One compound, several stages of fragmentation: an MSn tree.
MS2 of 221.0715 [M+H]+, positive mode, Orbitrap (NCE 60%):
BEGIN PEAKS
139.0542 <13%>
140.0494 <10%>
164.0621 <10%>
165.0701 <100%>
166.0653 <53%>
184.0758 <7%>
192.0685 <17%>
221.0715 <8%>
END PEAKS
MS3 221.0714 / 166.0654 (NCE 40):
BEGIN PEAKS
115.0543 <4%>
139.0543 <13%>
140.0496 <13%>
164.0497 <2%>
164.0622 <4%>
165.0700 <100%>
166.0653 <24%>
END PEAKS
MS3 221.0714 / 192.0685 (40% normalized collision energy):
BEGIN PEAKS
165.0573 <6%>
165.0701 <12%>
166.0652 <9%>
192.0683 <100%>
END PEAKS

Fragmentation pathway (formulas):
C14H9N2O+, minus C2HNO gives C12H8N+
C14H9N2O+, minus CHO gives C13H8N2+
- Formula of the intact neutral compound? C14H8N2O
- Structure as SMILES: O=C1c2ccccc2-c2n[nH]c3cccc1c23
- Which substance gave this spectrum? pyrazolanthrone
